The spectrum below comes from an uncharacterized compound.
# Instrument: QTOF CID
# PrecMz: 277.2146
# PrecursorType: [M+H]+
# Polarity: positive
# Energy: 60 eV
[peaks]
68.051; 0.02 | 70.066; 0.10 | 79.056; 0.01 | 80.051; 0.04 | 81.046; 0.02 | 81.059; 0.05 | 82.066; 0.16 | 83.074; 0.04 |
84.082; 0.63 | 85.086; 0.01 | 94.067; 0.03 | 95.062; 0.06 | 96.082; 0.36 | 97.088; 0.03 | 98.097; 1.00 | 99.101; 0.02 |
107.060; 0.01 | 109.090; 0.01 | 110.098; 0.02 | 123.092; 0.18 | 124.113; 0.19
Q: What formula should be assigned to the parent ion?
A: C14H25N6+
Q: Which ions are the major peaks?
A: 124.113 C8H14N+, 123.092 C7H11N2+, 98.097 C6H12N+, 96.082 C6H10N+, 84.082 C5H10N+
Q: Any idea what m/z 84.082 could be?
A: C5H10N+
Q: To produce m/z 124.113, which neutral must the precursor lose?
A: C6H11N5
Q: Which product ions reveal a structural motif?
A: 84.082 = tetrahydropyridinium (piperidine type); 70.066 = pyrrolinium (proline/pyrrolidine immonium)
Q: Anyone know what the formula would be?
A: C14H24N6
Q: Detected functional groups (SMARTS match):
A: tertiary amine, piperidine, pyrrolidine
Q: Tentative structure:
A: C1CC(N2CCCC2)CN(Cc2nnnn2C2CC2)C1
Q: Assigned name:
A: 1-[(1-cyclopropyl-1H-1,2,3,4-tetrazol-5-yl)methyl]-3-(pyrrolidin-1-yl)piperidine
